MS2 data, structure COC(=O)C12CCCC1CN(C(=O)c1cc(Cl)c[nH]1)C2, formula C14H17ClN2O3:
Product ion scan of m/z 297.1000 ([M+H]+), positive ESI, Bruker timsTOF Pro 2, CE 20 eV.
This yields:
major: 170.1179
moderate: 110.0970; 138.0917; 168.1022; 196.0970; 237.0794; 265.0742; 297.1006
